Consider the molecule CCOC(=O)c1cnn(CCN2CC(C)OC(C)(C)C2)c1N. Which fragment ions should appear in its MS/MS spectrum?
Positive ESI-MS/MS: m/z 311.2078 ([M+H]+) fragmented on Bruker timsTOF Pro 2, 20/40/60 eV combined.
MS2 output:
{84.0807, 30}
{98.0965, 10}
{110.0353, 10}
{136.0512, 9}
{156.1387, 96}
{193.1085, 15}
{239.1504, 22}
{311.2085, 100}
CCS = 179.0
